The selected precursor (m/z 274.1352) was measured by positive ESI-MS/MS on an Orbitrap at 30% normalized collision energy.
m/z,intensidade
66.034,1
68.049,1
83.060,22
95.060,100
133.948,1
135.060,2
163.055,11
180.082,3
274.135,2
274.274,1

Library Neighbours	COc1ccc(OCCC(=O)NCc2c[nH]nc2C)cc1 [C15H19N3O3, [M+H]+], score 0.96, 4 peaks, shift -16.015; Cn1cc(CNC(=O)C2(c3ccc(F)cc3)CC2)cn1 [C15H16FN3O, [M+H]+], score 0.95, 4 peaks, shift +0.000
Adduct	[M+H]+
Candidate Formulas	C7H18ClF2N7 (-0.4 ppm), C15H16FN3O (+0.7 ppm), C17H20ClN (-1.8 ppm), C7H20FN5O3S (+3.1 ppm), C12H17F2N3O2 (-3.5 ppm); 6 CHNOPSFCl formulas within 5 ppm
Formula	C15H16FN3O
Precursor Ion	C15H17FN3O+
Fragments	163.055 C10H8FO+, 95.060 C5H7N2+, 83.060 C4H7N2+
Smiles	c1(CNC(=O)C2CC2c2ccc(F)cc2)cn[nH]c1C
